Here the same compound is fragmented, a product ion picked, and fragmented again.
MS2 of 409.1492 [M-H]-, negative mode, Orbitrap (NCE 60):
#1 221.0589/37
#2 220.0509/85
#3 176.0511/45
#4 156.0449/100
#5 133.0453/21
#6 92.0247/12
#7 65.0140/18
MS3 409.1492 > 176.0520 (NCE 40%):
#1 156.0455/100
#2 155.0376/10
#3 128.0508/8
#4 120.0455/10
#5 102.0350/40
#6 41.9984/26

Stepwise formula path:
C19H20F3N4O3- -(C9H13F2N3O2)-> C10H7FNO-
- Which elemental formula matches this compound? C19H21F3N4O3
- 2D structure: O=C(Nc1ccn(CC(=O)N2CCOCC2)n1)c1ccccc1CCC(F)(F)F
